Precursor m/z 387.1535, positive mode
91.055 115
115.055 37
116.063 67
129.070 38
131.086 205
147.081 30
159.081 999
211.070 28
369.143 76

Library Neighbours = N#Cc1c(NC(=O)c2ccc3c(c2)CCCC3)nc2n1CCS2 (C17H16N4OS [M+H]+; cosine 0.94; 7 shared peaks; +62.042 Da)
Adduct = [M+H]+
Neutral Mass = 386.1453
Formula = C18H21F3N2O4
Neutral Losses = H2O (water) to 369.143
Smiles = Cc1cccc(CC(CNC(=O)C2CC(=O)N(CC(F)(F)F)C2)C(=O)O)c1
Name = 2-[(3-methylphenyl)methyl]-3-{[5-oxo-1-(2,2,2-trifluoroethyl)pyrrolidin-3-yl]formamido}propanoic acid
Instrument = Bruker timsTOF Pro 2
Collision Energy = stepped 20/40/60 eV
Ccs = 178.4
